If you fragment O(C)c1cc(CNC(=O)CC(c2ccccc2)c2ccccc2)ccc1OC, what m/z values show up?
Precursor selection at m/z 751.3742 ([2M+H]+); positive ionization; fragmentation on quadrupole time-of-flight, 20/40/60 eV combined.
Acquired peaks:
151.076 100 C9H11O2+
376.191 50 C24H26NO3+
167.086 10 C13H11+
209.097 8 C15H13O+
238.123 6 C16H16NO+
Ion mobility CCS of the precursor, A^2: 279.6
